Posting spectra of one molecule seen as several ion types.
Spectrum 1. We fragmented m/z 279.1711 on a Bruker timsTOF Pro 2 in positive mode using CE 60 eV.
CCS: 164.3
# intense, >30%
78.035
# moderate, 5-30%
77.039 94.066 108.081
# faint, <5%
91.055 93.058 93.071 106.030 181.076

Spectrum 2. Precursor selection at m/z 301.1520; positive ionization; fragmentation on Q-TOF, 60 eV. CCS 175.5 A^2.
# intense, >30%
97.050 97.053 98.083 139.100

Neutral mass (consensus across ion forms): 278.1638 from 279.1711 as [M+H]+; 278.1628 from 301.1520 as [M+Na]+
Assigned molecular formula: C15H22N2O3
Which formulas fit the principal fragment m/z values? from the [M+H]+ precursor, 108.081 C7H10N+; 94.066 C6H8N+; 91.055 C7H7+; 78.035 C5H4N+; 77.039 C6H5+
Write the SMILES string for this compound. c1cccc(C(=O)NCC2(O)CC(OCC)C2(C)C)n1
